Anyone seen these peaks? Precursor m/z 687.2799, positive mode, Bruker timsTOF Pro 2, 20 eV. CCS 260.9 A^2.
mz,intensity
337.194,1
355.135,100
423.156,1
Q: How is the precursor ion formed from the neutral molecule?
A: [2M+Na]+
Q: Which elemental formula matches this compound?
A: C17H18F2N4O
